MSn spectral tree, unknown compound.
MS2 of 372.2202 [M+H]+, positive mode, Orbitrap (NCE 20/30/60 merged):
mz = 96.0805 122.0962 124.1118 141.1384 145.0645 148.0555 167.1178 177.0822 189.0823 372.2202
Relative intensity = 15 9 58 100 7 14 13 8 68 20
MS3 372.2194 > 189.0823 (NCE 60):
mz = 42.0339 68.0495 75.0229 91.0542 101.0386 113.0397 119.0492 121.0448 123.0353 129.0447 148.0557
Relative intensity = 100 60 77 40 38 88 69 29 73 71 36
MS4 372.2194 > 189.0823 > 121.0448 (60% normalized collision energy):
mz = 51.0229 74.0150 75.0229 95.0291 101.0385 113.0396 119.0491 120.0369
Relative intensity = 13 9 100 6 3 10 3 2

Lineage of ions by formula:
C20H27FN5O+ -(C9H17N3O)-> C11H10FN2+
Suggest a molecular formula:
C20H26FN5O
Translate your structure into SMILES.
Cc1nn(-c2ccc(F)cc2)cc1CNC(=O)NC1CCN2CCCCC12
